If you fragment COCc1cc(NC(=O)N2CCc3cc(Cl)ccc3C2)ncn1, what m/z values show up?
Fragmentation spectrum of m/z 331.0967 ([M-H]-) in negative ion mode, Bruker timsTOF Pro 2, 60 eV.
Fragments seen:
+++ 30-100%: m/z 138.067 108.057 107.049
++ 5-30%: m/z 134.037 122.036 106.043 106.041 93.034 81.047
Collision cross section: 185.3
